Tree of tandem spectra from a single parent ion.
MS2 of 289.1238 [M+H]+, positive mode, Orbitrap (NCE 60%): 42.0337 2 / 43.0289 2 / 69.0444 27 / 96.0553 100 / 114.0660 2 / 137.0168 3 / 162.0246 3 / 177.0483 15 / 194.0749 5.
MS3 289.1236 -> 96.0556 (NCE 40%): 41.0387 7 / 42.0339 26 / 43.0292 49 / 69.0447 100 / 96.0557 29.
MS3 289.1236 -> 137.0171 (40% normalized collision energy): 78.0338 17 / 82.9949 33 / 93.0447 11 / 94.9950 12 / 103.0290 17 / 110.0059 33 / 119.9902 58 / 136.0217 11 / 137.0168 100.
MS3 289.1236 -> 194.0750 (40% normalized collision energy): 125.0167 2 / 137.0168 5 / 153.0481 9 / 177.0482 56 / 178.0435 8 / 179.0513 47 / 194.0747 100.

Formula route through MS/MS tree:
C13H17N6S+ -(C9H11N3S)-> C4H6N3+
C13H17N6S+ -(C4H5N3)-> C9H12N3S+
formula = C13H16N6S
smiles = CCc1cc2c(NCc3cnn(C)n3)nc(C)nc2s1
